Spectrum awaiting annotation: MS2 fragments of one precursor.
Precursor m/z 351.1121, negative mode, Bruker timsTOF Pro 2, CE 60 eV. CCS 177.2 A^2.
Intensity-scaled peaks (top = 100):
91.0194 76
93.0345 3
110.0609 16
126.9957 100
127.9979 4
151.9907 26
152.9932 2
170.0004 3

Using [M-H]-, the arithmetic 351.1121 + 1.0073 gives 352.1194 Da for M.
Elemental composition C17H21ClN2O4 (+1.1 ppm, RDBE 8), picked from 87 formulas within 10 ppm.
The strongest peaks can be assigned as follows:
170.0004 C7H5ClNO2-, loss of C10H15NO2
151.9907 C7H3ClNO-, loss of C10H17NO3
126.9957 C6H4ClO-, loss of C11H16N2O3
110.0609 C6H8NO-, loss of C11H12ClNO3
93.0345 C6H5O-, loss of C11H15ClN2O3
91.0194 C6H3O-, loss of C11H17ClN2O3
It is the C17H21ClN2O4 compound drawn as O=C(c1c(O)cccc1Cl)N1CCCC(C(=O)N2CCOCC2)C1.
